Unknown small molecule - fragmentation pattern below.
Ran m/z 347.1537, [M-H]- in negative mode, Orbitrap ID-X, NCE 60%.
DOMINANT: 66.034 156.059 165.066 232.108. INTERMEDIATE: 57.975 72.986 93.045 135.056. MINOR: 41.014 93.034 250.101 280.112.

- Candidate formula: C17H24N4O2S
- What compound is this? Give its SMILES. CC(C)Cc1nnc(NC(=O)CC2(n3cccc3)CCOCC2)s1
- Identity: EiM08-38804
